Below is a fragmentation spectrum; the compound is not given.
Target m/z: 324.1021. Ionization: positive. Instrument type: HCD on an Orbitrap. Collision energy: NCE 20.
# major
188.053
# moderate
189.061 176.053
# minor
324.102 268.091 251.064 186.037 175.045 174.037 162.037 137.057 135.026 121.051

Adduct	[M+H]+
Fragments	189.061 C11H11NS+, 188.053 C11H10NS+, 176.053 C10H10NS+, 174.037 C10H8NS+, 137.057 C4H5N6+
Formula	C15H13N7S
Groups	benzene ring; thiazole
Smiles	c1ccc(-c2csc(CCNc3ccc4nnnn4n3)n2)cc1
Name	N-[2-(4-phenyl-1,3-thiazol-2-yl)ethyl]tetraazolo[1,5-b]pyridazin-6-amine
